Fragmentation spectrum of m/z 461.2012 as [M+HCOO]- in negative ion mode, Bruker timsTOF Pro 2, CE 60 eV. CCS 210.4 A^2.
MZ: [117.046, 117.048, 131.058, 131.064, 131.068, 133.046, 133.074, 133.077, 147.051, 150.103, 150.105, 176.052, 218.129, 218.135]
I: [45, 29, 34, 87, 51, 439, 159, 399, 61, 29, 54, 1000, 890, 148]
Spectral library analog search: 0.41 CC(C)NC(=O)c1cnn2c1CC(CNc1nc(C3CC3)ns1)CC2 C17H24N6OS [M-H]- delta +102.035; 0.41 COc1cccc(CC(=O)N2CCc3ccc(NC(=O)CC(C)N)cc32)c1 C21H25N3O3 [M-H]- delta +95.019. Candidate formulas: C17H24N10O3 (-0.7 ppm), C22H26F2N4O2 (+1.5 ppm), C19H33ClN4O2S (+4.1 ppm), C15H32N2O11 (+5.7 ppm); 110 CHNOPSFCl formulas within 10 ppm. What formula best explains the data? C22H26F2N4O2. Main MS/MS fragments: 218.129 C12H16N3O-; 176.052 C10H7FNO-; 133.046 C9H6F-. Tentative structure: CC(C)NC(=O)c1cnn2c1CC(CNC(=O)C1CC1c1c(F)cccc1F)CC2.
